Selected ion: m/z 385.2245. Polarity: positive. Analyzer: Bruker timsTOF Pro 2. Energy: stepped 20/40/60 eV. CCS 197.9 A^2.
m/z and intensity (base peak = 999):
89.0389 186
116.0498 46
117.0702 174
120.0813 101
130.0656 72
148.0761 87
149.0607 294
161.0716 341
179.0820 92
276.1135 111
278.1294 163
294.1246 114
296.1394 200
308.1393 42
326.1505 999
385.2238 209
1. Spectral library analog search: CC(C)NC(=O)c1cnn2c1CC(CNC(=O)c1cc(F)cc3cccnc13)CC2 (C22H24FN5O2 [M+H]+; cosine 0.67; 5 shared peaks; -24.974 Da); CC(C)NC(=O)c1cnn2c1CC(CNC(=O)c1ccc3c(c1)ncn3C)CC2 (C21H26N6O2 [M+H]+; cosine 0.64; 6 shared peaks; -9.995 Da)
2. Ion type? [M+H]+
3. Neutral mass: 384.2161
4. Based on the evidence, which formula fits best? C21H28N4O3
5. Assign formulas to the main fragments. 326.1505 C18H20N3O3+; 161.0716 C9H9N2O+; 149.0607 C9H9O2+
6. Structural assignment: COCc1ccc(C(=O)NCC2CCn3ncc(C(=O)NC(C)C)c3C2)cc1
